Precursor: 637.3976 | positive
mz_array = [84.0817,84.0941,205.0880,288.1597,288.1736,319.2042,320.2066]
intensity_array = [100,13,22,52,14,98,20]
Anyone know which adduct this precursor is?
[2M+H]+
Enter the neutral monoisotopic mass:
318.1943
Suggest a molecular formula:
C18H26N2O3
Peak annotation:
288.1597 C17H22NO3+, 84.0941 C6H12+, 84.0817 C5H10N+
functional_groups:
amide; secondary amine; benzene ring; piperidine
Enter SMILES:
CNC1CCCN(C(=O)CCc2ccc3c(c2)OCCCO3)C1
Instrument:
Bruker timsTOF Pro 2
Energy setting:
60 eV
Collision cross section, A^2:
242.0
